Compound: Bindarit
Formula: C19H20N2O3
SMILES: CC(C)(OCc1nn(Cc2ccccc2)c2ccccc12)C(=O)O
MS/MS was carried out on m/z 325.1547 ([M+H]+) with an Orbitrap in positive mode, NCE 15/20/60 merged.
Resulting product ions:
91.0540 <1000>
221.1075 <761>
